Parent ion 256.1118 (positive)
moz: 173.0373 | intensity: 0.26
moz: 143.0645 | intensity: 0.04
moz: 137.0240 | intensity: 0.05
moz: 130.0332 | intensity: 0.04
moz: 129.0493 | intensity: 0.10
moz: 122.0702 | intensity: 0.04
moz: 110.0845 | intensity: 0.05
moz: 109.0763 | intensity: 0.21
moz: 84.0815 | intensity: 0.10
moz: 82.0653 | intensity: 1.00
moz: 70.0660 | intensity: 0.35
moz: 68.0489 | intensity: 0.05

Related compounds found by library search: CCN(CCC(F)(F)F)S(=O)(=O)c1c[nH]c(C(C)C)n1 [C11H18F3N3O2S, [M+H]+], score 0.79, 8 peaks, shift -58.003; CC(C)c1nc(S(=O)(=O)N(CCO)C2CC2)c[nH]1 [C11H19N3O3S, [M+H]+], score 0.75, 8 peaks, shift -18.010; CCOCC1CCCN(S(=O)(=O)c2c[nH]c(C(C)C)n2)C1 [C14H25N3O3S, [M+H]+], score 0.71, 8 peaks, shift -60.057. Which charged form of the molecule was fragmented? [M+H-H2O]+. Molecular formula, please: C11H19N3O3S. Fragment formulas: 173.0373 C6H9N2O2S+; 82.0653 C5H8N+; 70.0660 C4H8N+. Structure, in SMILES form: S(=O)(=O)(NCC(O)C1CC1)c1c[nH]c(C(C)C)n1. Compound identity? N-(2-cyclopropyl-2-hydroxyethyl)-2-(propan-2-yl)-1H-imidazole-4-sulfonamide. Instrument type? Bruker timsTOF Pro 2. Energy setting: 40 eV. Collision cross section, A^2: 163.4.
